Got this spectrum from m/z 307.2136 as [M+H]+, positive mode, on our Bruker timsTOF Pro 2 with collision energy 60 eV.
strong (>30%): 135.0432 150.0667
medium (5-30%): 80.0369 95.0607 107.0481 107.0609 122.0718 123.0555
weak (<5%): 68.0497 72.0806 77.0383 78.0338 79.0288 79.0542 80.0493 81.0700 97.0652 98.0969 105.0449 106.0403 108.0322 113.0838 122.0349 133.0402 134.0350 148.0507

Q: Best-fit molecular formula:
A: C16H26N4O2
Q: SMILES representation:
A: CCCN(CC1CCCCO1)C(=O)Nc1cnc(CC)nc1
Q: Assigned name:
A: 1-(2-ethylpyrimidin-5-yl)-3-[(oxan-2-yl)methyl]-3-propylurea
